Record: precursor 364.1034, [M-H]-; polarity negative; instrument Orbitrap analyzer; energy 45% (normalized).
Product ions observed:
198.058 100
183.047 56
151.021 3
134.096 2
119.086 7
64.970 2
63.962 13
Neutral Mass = 365.1119
Precursor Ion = C18H22NO3S2-
Fragments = 198.058 C9H12NO2S-; 183.047 C9H11O2S-; 63.962 O2S-
Formula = C18H23NO3S2
Rdbe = 8
Groups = alcohol; sulfonamide; benzene ring; thiophene
Smiles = c1cc2c(s1)CCCC2(O)CNS(=O)(=O)c1cc(C)c(C)cc1C
